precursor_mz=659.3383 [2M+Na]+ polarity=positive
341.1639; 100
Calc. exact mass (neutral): 318.1744. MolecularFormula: C18H23FN2O2. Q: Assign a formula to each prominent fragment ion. 341.1639 C18H23FN2NaO2+. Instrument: Bruker timsTOF Pro 2. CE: stepped 20/40/60 eV. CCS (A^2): 247.4.
